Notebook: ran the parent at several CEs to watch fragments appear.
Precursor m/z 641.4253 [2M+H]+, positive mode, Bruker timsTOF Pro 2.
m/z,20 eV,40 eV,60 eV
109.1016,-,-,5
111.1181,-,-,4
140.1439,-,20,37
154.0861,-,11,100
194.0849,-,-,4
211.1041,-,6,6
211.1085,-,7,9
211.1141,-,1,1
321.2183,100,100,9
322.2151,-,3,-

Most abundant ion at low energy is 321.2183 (C18H29N2O3+); at high energy it is 154.0861 (C8H12NO2+).
Fragments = 321.2183 C18H29N2O3+, 154.0861 C8H12NO2+, 140.1439 C9H18N+
Formula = C18H28N2O3
Smiles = COc1cc(NC(=O)CNC2CCC(C)C(C)C2)cc(OC)c1
